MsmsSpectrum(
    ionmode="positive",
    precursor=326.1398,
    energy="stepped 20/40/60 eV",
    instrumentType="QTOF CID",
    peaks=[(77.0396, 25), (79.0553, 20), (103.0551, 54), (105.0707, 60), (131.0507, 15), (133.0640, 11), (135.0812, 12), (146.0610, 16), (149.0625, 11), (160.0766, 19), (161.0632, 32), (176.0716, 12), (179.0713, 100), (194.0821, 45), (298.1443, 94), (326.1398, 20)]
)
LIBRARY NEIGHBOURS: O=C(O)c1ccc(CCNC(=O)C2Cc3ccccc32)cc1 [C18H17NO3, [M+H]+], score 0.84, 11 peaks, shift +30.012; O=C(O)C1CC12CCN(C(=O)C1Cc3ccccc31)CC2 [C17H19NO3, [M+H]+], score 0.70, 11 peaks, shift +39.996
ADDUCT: [M+H]+
CANDIDATE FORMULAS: C19H19NO4 (+3.4 ppm), C9H17F2N7O4 (+4.7 ppm), C19H20ClN3 (-6.3 ppm); 42 CHNOPSFCl formulas within 10 ppm
FORMULA: C19H19NO4
PRECURSOR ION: C19H20NO4+
GROUPS: carboxylic acid; amide; methoxy; benzene ring
SMILES: COc1cc(C(=O)O)ccc1CCNC(=O)C1Cc2ccccc21
